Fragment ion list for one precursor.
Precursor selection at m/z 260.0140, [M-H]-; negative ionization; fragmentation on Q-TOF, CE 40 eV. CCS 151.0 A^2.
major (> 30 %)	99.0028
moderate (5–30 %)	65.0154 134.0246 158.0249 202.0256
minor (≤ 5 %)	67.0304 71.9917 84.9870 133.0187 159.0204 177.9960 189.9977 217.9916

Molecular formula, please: C11H7N3O3S. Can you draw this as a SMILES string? O=C(Nc1nccs1)c1cccc2[nH]c(=O)oc12. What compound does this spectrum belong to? 2-oxo-N-(1,3-thiazol-2-yl)-2,3-dihydro-1,3-benzoxazole-7-carboxamide.
